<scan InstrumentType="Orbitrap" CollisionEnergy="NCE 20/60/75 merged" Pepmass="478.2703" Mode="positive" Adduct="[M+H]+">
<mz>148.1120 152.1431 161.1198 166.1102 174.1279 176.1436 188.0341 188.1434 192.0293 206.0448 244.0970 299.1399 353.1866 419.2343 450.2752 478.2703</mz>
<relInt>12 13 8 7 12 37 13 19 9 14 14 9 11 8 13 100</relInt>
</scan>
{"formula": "C28H35N3O4", "smiles": "CC1CCN2CC34CC5(C(=O)Nc6c5ccc5c6C(=O)CC(C)(C)O5)C(C)(C)C3CC12C(=O)N4C"}
